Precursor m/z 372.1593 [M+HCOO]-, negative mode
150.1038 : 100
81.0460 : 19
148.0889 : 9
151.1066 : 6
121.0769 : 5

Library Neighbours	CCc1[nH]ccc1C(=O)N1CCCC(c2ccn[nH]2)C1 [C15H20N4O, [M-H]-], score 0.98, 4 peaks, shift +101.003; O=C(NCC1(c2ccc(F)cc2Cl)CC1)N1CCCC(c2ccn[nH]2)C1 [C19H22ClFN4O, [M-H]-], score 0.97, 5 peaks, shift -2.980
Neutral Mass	327.1617
Formula	C15H25N3O3S
Fragments	150.1038 C8H12N3-, 148.0889 C8H10N3-, 121.0769 C7H9N2-, 81.0460 C4H5N2-
Groups	sulfonamide; piperidine; pyrazole
Smiles	CC1(C)CCOC1CS(=O)(=O)N1CCCC(c2ccn[nH]2)C1
Instrument	Bruker timsTOF Pro 2
Collision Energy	60 eV
Ccs	185.1
